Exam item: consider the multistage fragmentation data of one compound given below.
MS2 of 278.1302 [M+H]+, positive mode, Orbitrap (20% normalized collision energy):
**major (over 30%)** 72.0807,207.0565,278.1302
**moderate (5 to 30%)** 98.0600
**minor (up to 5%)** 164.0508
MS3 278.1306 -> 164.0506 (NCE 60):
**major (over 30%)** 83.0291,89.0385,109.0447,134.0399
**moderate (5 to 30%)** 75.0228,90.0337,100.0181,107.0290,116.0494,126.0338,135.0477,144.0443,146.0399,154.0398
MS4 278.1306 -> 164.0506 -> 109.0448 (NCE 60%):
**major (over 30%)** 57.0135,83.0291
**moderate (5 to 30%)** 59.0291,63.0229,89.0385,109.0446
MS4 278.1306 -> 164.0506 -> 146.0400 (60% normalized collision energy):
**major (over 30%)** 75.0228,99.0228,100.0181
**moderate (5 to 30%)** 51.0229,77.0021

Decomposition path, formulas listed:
C14H17FN3O2+ -(C5H10N2O)-> C9H7FNO+ -(C2HNO)-> C7H6F+
C14H17FN3O2+ -(C5H10N2O)-> C9H7FNO+ -(H2O)-> C9H5FN+
Q: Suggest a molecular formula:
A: C14H16FN3O2
Q: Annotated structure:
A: O=C1NCCc2c1ccc(NC(=O)N1CCCC1)c2F
